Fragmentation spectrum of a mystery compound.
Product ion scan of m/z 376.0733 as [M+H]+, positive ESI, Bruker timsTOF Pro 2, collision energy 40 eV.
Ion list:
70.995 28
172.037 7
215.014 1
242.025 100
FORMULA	C18H12F3N3OS
SMILES	Cc1ccn(Cc2csc(-c3ccc(C(F)(F)F)cc3)n2)c(=O)c1C#N
